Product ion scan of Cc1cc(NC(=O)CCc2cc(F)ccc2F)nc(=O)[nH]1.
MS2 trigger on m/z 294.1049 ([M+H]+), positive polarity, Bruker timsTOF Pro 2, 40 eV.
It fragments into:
strong (>30%): 126.067 [C5H8N3O+]
medium (5-30%): 141.052 [C8H7F2+] 121.045 [C8H6F+] 109.040 108.056 [C5H6N3+] 101.039
weak (<5%): 83.061 [C4H7N2+] 127.036 [C7H5F2+]
CCS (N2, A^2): 164.9
